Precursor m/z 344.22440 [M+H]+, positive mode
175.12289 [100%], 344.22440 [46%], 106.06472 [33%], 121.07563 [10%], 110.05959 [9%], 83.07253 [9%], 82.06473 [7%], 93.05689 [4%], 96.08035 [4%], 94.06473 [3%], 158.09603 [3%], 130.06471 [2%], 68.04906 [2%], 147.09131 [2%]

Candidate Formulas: C15H31F2NO5 (+0.3 ppm), C19H26FN5 (-0.3 ppm), C10H29N7O6 (-2.4 ppm), C16H32F3NOS (+4.2 ppm), C14H29N7OS (+4.9 ppm); 9 CHNOPSFCl formulas within 5 ppm
Formula: C19H26FN5
Fragments: 175.12289 C11H15N2+; 121.07563 C7H9N2+; 106.06472 C7H8N+
Smiles: CC(C)c1ncnc(N(C)C2CCCN(Cc3ccccn3)C2)c1F
Instrument: Orbitrap ID-X
Collision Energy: stepped or merged NCE 20/30/60
